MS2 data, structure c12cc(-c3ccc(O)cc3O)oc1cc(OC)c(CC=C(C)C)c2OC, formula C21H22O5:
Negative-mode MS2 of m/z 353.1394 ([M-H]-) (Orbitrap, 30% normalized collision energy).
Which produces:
1) 268.036 34 (C15H8O5-)
2) 283.060 64 (C16H11O5-)
3) 295.059 118
4) 323.091 260 (C19H15O5-)
5) 338.114 1000 (C20H18O5-)
6) 353.137 150 (C21H21O5-)
